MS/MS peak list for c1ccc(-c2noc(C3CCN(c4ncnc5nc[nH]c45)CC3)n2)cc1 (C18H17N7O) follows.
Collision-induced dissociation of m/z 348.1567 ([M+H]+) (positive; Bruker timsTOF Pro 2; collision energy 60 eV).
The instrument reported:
202.1096; 190 / 174.0782; 580 / 148.0623; 1000 / 147.0674; 151 / 134.0592; 184 / 121.0507; 248 / 120.0436; 398 / 119.0357; 349
CCS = 175.9
